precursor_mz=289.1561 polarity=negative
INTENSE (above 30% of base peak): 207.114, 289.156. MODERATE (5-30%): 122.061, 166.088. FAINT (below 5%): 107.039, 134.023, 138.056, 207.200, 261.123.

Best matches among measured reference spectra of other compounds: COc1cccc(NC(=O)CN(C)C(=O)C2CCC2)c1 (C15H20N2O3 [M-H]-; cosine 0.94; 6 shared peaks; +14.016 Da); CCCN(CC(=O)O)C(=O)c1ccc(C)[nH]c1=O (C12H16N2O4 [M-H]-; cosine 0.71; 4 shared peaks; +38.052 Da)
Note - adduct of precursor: [M-H]-
MolecularFormula: C16H22N2O3
Structure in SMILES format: CCN(CC(=O)Nc1cccc(OC)c1)C(=O)C1CCC1
MS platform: Bruker timsTOF Pro 2
Which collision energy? 20 eV
CCS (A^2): 175.4
